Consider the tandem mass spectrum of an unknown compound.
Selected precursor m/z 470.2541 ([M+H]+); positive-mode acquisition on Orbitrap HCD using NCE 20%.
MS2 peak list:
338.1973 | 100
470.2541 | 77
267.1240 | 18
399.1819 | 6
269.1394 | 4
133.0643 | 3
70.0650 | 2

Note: [M+H]+ assumed; M = 470.2541 - 1.0073 = 469.2468 Da.
Of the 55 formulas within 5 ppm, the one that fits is C28H31N5O2 (-2.0 ppm, RDBE 16).
My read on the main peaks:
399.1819 C24H23N4O2+, loss of pyrrolidine (C4H9N)
338.1973 C19H24N5O+, loss of C9H8O
269.1394 C15H17N4O+, loss of C13H15NO
267.1240 C15H15N4O+, loss of C13H17NO
Candidate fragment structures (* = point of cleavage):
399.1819 *Cc1cccc(Nc2ncc3c(n2)N(C2CCc4c(O)cccc42)C(=O)C3(C)C)c1
338.1973 *N1C(=O)C(C)(C)c2cnc(Nc3cccc(CN4CCCC4)c3)nc21
269.1394 *Cc1cccc(Nc2ncc3c(n2)N(*)C(=O)C3(C)C)c1
267.1240 *Cc1cccc(Nc2ncc3c(n2)N(*)C(=O)C3(C)C)c1
Class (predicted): Organoheterocyclic compounds > Pyrrolopyrimidines
Pretty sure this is CC1(C)C(=O)N(C2CCc3c(O)cccc32)c2nc(Nc3cccc(CN4CCCC4)c3)ncc21 - formula checks out as C28H31N5O2.
